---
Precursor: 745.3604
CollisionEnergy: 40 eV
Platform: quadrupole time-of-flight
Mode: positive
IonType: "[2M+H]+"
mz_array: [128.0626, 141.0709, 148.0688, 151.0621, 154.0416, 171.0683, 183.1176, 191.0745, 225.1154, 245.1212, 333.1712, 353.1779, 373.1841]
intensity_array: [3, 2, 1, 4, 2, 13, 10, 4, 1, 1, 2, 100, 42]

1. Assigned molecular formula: C20H22F2N4O
2. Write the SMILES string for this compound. Cn1ncc(NC(=O)NCC(C)(C)c2ccc3ccccc3c2)c1C(F)F
